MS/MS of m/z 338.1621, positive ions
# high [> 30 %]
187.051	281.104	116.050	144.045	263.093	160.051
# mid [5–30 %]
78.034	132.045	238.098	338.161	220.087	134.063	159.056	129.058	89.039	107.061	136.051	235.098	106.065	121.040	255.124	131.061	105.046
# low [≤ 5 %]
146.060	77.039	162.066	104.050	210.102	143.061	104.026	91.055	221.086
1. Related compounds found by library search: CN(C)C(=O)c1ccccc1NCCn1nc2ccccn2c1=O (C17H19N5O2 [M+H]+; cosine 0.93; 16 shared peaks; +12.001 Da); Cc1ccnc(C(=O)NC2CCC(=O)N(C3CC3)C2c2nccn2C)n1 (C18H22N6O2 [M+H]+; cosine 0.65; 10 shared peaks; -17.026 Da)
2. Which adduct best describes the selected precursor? [M+H]+
3. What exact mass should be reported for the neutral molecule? 337.1539
4. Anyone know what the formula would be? C18H19N5O2
5. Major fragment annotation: 281.104 C15H13N4O2+; 263.093 C15H11N4O+; 160.051 C8H6N3O+; 144.045 C9H6NO+; 116.050 C8H6N+
6. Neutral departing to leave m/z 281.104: C3H7N
7. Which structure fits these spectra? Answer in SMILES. N(C(=O)c1ccccc1NCCn1nc2ccccn2c1=O)C1CC1
8. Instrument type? Bruker timsTOF Pro 2
9. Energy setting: stepped 20/40/60 eV
10. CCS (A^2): 183.5
